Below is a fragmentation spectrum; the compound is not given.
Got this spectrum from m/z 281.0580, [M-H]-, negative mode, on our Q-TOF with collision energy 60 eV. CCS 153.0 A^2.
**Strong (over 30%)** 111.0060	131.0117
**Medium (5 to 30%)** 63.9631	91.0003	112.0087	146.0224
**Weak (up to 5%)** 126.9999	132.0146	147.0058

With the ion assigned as [M-H]-, the free molecule has mass 281.0580 + 1.0073 = 282.0653.
46 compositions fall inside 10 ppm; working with C10H13F3N2O2S (+1.0 ppm; RDBE 4).
Which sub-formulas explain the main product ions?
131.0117 C6H2F3-, loss of C4H10N2O2S
63.9631 O2S-, loss of C10H12F3N2
Fragment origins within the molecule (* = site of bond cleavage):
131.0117 *c1cc(F)c(F)c(F)c1
Best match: C(C)(C)(CN)NS(=O)(=O)c1cc(F)c(F)c(F)c1 [C10H13F3N2O2S]
